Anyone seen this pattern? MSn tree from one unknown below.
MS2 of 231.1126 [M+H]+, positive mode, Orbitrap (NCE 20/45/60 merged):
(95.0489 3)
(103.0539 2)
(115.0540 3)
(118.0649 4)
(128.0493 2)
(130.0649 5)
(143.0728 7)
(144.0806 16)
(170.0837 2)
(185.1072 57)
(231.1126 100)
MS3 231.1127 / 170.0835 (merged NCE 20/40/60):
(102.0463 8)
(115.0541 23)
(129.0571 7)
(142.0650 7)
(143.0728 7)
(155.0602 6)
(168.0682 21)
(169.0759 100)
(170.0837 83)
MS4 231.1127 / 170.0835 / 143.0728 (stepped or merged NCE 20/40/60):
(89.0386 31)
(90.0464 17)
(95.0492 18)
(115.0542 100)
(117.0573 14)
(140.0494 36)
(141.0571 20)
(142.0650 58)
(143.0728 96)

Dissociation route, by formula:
C13H15N2O2+, minus C2H5O2 gives C11H10N2+, minus CHN gives C10H9N+
formula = C13H14N2O2
smiles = Cc1c(CC(=O)O)c(C)nn1-c1ccccc1
